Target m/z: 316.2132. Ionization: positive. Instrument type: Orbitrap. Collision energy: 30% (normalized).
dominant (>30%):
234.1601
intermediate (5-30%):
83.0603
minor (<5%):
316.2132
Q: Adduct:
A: [M+H]+
Q: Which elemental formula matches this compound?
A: C17H25N5O
Q: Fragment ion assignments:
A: 234.1601 C13H20N3O+; 83.0603 C4H7N2+
Q: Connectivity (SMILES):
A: CC(C)Cc1cc(N2CCC(O)(c3nccn3C)CC2)ncn1
